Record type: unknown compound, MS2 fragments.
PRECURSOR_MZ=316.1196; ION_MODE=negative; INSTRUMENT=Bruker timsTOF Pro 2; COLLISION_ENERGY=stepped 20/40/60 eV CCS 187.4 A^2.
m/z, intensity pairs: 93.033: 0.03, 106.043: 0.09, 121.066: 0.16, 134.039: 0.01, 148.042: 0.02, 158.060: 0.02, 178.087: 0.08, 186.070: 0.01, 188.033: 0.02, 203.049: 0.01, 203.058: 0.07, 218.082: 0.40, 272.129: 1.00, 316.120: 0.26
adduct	[M-H]-
neutral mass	317.1263
precursor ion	C17H18NO5-
fragments	272.129 C16H18NO3-; 121.066 C8H9O-; 106.043 C7H6O-
neutral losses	CO2 (carbon dioxide) to 272.129
formula	C17H19NO5
rdbe	9
groups	carboxylic acid; amide; methoxy; benzene ring; furan
smiles	COc1ccc(C(=O)N(C)Cc2cc(C(=O)O)c(C)o2)c(C)c1
